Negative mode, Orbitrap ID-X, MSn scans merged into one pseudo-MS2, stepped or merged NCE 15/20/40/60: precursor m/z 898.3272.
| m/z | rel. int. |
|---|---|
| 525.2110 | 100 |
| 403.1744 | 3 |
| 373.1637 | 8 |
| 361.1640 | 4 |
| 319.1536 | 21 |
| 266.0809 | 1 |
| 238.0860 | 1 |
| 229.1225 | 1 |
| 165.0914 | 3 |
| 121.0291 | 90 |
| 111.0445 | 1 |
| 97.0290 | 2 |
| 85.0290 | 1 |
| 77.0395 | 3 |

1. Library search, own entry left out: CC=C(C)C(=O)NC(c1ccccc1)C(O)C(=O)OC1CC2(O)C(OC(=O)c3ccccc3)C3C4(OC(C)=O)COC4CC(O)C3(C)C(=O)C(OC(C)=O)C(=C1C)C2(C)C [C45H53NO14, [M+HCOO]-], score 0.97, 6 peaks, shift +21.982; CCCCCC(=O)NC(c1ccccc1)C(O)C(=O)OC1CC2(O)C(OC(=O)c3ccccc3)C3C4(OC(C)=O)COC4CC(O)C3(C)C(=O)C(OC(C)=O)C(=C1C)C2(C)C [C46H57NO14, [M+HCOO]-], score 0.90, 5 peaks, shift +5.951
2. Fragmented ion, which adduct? [M+HCOO]-
3. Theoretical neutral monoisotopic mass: 853.3310
4. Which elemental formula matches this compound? C47H51NO14
5. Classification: Prenol lipids / Diterpenoids
6. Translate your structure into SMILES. CC(=O)OC1C(=O)C2(C)C(O)CC3OCC3(OC(C)=O)C2C(OC(=O)c2ccccc2)C2(O)CC(OC(=O)C(O)C(NC(=O)c3ccccc3)c3ccccc3)C(C)=C1C2(C)C
7. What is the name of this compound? 7-Epitaxol
8. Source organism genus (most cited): Taxus
